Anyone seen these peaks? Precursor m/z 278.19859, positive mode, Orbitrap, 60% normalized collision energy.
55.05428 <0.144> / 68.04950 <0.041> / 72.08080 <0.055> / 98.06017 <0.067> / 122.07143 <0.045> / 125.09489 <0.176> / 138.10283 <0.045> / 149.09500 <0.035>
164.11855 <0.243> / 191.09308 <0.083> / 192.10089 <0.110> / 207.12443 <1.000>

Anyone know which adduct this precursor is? [M+H]+. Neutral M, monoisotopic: 277.1903. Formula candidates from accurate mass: C11H24FN5O2 (-0.3 ppm), C13H28ClN3O (-2.8 ppm), C14H23N5O (+3.8 ppm); 4 CHNOPSFCl formulas within 5 ppm. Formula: C14H23N5O. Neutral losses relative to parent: C4H9N (pyrrolidine) to 207.12443. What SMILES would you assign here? CC(C)c1nnc2n1CC(NC(=O)N1CCCC1)CC2. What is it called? N-[3-(propan-2-yl)-5H,6H,7H,8H-[1,2,4]triazolo[4,3-a]pyridin-6-yl]pyrrolidine-1-carboxamide.
